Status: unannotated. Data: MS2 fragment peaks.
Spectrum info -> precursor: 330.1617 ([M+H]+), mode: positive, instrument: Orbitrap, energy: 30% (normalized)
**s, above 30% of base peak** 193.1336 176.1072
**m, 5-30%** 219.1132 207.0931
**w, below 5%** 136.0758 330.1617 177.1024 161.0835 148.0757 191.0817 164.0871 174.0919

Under [M+H]+, neutral M equals 330.1617 - 1.0073 = 329.1544 Da.
Elemental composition C18H20FN3O2 (+1.4 ppm, RDBE 10), picked from 21 formulas within 5 ppm.
Top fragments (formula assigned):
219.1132 C12H15N2O2+, loss of C6H6FN
207.0931 C11H12FN2O+, loss of C7H9NO
193.1336 C11H17N2O+, loss of C7H4FNO
176.1072 C11H14NO+, loss of C7H7FN2O
136.0758 C8H10NO+, loss of C10H11FN2O
Possible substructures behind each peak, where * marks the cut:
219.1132 *C(=O)NC1CCN(c2ccccc2OC)C1
207.0931 *CCC(C*)NC(=O)Nc1cccc(F)c1
193.1336 *NC1CCN(c2ccccc2OC)C1
176.1072 *C1CCN(c2ccccc2OC)C1
The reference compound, c1ccc(N2CCC(NC(=O)Nc3cccc(F)c3)C2)c(OC)c1, has the formula C18H20FN3O2.
